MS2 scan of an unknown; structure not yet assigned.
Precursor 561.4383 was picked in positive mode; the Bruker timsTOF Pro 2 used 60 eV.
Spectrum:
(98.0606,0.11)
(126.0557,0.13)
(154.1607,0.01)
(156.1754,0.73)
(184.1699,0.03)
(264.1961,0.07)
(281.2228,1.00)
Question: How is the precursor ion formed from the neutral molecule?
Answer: [2M+H]+
Question: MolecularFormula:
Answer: C16H28N2O2
Question: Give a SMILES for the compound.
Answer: CCC1(CC)CCCN(C(=O)C2CCNC(=O)C2)CC1
